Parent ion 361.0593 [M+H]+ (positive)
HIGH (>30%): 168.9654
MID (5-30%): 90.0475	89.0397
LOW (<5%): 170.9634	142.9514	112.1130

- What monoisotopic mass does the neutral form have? 360.0507
- what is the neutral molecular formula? C14H21BrN2O2S
- How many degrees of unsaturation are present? 5
- In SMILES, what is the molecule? CC(N)C1CCCN(S(=O)(=O)Cc2ccc(Br)cc2)C1
- Instrument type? Bruker timsTOF Pro 2
- CE: 60 eV
- Collision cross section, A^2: 176.6
